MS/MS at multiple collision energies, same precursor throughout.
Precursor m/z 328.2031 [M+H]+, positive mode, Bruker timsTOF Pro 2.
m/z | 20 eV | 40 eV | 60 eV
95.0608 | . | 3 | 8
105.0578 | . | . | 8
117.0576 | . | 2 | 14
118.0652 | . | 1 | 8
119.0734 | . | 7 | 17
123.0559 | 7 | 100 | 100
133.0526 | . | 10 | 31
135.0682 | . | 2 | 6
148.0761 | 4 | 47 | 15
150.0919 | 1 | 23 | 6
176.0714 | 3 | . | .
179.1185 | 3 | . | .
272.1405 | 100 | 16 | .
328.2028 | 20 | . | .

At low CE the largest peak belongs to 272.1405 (C15H18N3O2+); by high CE, 123.0559 (C6H7N2O+) is largest.
MS2 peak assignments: 272.1405 C15H18N3O2+; 150.0919 C9H12NO+; 148.0761 C9H10NO+; 133.0526 C8H7NO+; 123.0559 C6H7N2O+; 119.0734 C8H9N+; 117.0576 C8H7N+
Predicted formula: C19H25N3O2
Translate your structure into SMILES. c1cc2c(cc1OC)CCN2C(=O)c1c(C)nn(C(C)(C)C)c1C
